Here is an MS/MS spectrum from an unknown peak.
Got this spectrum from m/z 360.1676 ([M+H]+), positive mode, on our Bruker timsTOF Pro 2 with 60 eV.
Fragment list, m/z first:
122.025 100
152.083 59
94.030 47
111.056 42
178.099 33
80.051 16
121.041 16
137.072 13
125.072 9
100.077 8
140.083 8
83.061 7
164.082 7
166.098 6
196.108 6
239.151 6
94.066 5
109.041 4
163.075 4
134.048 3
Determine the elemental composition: C17H21N5O4. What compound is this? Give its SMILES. CN(CC1CN(C(=O)c2cccnc2O)CCO1)c1nccn(C)c1=O.
